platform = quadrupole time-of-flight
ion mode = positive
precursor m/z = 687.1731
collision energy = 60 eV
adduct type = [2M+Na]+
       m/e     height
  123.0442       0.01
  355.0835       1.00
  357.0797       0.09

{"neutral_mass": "332.0928", "formula": "C17H17ClN2O3", "smiles": "Cc1cc(C)c(C(=O)NC2CCN(c3ccccc3Cl)C2=O)o1"}
